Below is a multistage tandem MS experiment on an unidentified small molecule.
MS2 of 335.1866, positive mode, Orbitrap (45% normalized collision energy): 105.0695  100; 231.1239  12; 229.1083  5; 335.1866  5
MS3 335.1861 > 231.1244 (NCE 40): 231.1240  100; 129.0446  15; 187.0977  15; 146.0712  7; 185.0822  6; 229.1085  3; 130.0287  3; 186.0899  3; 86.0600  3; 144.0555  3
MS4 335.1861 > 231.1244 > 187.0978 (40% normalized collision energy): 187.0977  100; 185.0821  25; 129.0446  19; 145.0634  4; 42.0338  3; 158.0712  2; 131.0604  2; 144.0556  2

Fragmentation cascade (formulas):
C20H23N4O+ -(C8H8)-> C12H15N4O+ -(C2H4O)-> C10H11N4+
- How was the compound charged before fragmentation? [M+H]+
- Which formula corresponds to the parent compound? C20H22N4O
- Known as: N-[(4-METHYLPHENYL)METHYL]-4-(MORPHOLIN-4-YL)PHTHALAZIN-1-AMINE
- Structure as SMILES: Cc1ccc(CNc2nnc(N3CCOCC3)c3ccccc23)cc1
